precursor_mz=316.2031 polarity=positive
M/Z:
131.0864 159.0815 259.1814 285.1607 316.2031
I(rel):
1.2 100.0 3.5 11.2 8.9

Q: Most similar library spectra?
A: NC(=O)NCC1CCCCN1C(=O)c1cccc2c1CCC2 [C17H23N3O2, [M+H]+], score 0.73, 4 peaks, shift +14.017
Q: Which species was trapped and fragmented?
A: [M+H]+
Q: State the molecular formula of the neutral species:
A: C18H25N3O2
Q: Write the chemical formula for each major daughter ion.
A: 285.1607 C17H21N2O2+, 259.1814 C16H23N2O+, 159.0815 C11H11O+
Q: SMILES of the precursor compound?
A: CNC(=O)NC1CCN(C(=O)c2ccc(C)c3c2CCC3)CC1
Q: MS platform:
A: Bruker timsTOF Pro 2
Q: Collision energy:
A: 20 eV
Q: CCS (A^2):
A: 179.2
